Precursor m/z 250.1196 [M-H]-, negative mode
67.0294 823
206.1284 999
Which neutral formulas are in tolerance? C10H19F2N3S (+0.4 ppm), C12H17N3O3 (-0.5 ppm), C7H18ClN7O (+2.9 ppm)
Deduce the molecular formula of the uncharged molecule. C12H17N3O3
Which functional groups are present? carboxylic acid; amide; pyrrolidine; pyrazole
Give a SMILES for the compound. CC(C(=O)N1CCCC1CC(=O)O)n1cccn1
Which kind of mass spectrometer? Orbitrap ID-X
Collision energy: NCE 30%
